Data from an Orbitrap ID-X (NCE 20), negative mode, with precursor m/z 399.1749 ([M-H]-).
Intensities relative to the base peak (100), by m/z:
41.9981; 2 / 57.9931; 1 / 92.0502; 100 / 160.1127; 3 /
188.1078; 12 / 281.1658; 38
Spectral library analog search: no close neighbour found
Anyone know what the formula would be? C22H28N2O3S
What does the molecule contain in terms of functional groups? sulfone, urea, benzene ring
Best-matching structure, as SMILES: CC(C)(C)c1ccc(CN(C(=O)Nc2ccccc2)C2CCS(=O)(=O)C2)cc1
Known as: 1-(4-tert-butylbenzyl)-1-(1,1-dioxidotetrahydrothiophen-3-yl)-3-phenylurea
